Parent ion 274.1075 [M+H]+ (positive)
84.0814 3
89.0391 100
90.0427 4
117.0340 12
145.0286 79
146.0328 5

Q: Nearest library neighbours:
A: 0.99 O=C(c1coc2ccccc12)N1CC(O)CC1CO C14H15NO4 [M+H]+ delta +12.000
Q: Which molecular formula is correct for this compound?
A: C15H15NO4
Q: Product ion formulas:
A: 145.0286 C9H5O2+; 117.0340 C8H5O+; 89.0391 C7H5+
Q: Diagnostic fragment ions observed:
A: 84.0814 = tetrahydropyridinium (piperidine type)
Q: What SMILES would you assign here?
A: C1CCN(C(=O)c2coc3ccccc23)C(C(=O)O)C1
Q: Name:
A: (2R)-1-(1-benzofuran-3-carbonyl)piperidine-2-carboxylic acid
Q: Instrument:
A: Bruker timsTOF Pro 2
Q: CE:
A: 60 eV
Q: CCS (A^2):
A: 158.2
